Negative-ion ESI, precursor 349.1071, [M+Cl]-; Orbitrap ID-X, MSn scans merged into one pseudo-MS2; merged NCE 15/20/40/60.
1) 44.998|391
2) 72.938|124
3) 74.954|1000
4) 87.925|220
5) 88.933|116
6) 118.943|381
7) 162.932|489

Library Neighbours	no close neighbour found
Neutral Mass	314.1379
Formula	C16H18N4O3
Rdbe	10
Smiles	CC(=O)Nc1ccc(Oc2ccc(NC(C)=O)c(N)c2)cc1N
